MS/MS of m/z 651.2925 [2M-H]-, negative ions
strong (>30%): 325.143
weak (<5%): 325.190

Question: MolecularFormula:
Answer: C16H18N6O2
Question: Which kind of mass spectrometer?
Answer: Bruker timsTOF Pro 2
Question: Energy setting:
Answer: 20 eV
Question: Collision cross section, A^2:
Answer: 245.4
